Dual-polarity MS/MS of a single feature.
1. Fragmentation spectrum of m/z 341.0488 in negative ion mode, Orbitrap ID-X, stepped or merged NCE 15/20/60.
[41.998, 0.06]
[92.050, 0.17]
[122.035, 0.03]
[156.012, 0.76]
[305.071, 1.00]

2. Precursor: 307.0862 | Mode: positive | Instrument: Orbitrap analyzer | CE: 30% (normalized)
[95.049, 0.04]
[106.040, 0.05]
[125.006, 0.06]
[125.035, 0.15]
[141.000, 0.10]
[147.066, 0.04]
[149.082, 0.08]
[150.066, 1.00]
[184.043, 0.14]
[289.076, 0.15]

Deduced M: 306.0794 from 341.0488 as [M+Cl]-, 306.0789 from 307.0862 as [M+H]+.
Which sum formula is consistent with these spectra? C13H14N4O3S
Give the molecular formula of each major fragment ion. from the [M+H]+ precursor, 289.076 C13H13N4O2S+, 184.043 C8H10NO2S+, 150.066 C7H8N3O+, 149.082 C7H9N4+, 141.000 C6H5O2S+
In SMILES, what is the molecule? O=C(NCCNS(=O)(=O)c1ccccc1)c1cnccn1
